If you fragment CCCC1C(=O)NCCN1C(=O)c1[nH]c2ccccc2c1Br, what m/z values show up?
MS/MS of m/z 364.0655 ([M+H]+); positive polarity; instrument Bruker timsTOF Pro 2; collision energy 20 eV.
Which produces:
Tall (over 30%) at m/z 221.9552 [C9H5BrNO+], 264.9974 [C11H10BrN2O+], 336.0715 [C15H19BrN3O+].
Medium (5 to 30%) at m/z 141.1027 [C7H13N2O+], 364.0658 [C16H19BrN3O2+].
Short (up to 5%) at m/z 115.1234 [C6H15N2+], 169.0976 [C8H13N2O2+].
Ion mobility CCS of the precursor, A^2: 174.1
